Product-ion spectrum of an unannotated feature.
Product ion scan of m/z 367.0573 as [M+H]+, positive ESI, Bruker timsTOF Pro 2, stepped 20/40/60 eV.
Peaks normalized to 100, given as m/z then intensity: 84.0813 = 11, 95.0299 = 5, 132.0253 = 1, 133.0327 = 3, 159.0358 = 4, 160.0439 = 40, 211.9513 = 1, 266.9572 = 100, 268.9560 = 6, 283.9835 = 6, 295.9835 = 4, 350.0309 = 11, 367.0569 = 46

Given [M+H]+, one obtains M = 367.0573 - 1.0073 = 366.0500 Da.
Allowing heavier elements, C15H16BrFN4O fits at +2.4 ppm (RDBE 9).
Sub-formulas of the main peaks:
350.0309 C15H14BrFN3O+, loss of ammonia (H3N)
283.9835 C10H8BrFN3O+, loss of C5H9N
266.9572 C10H5BrFN2O+, loss of C5H12N2
160.0439 C9H5FN2+, loss of C6H12BrN2O
159.0358 C9H4FN2+, loss of C6H13BrN2O
95.0299 C6H4F+, loss of C9H13BrN4O
84.0813 C5H10N+, loss of C10H7BrFN3O; tetrahydropyridinium (piperidine type)
Identification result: 1-[4-bromo-1-(4-fluorophenyl)-1H-pyrazole-3-carbonyl]piperidin-4-amine (C15H16BrFN4O) with SMILES NC1CCN(C(=O)c2nn(-c3ccc(F)cc3)cc2Br)CC1.
